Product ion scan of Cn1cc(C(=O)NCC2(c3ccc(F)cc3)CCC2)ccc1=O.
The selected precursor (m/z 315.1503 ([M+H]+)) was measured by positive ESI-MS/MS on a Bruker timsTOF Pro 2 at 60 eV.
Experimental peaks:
strong (>30%): 80.050 [C5H6N+] 108.045 [C6H6NO+] 109.053 [C6H7NO+]
medium (5-30%): 81.057 [C5H7N+] 135.057 138.055 [C7H8NO2+] 153.066 [C7H9N2O2+]
Collision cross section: 178.8
